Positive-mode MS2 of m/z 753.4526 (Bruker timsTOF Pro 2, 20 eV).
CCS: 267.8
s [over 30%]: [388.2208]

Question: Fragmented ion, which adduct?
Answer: [2M+Na]+
Question: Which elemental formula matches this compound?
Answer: C19H31N3O4
